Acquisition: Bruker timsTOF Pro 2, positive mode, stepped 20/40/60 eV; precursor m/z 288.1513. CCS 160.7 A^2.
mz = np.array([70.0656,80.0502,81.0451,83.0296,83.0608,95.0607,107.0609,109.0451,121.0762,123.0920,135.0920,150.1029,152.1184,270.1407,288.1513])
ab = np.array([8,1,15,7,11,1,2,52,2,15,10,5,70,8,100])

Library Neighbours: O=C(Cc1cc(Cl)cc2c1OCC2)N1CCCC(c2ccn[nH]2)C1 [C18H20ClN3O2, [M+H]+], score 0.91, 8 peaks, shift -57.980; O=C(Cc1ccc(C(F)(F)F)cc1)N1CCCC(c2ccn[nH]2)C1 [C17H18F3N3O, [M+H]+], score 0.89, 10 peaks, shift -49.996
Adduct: [M+H]+
Formula: C16H18FN3O
Fragments: 152.1184 C8H14N3+, 123.0920 C7H11N2+, 109.0451 C7H6F+
Smiles: O=C(Cc1cccc(F)c1)N1CCCC(c2ccn[nH]2)C1
